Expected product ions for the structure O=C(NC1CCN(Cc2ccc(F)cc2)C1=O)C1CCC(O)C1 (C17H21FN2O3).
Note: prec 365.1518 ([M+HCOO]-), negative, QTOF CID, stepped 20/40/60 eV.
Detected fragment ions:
intense [above 30% of base peak]	301.1337 [C17H18FN2O2-],319.1483 [C17H20FN2O3-]
moderate [5-30%]	150.0332,289.0991 [C15H14FN2O3-],365.1551
